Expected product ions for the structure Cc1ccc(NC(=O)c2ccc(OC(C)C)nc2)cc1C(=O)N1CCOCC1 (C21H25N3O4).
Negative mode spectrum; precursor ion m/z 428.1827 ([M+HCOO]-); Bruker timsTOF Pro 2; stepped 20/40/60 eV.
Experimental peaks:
136.077 2 C8H10NO-
310.120 3 C17H16N3O3-
338.115 26 C18H16N3O4-
340.130 23 C18H18N3O4-
382.177 100 C21H24N3O4-
CCS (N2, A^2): 215.7
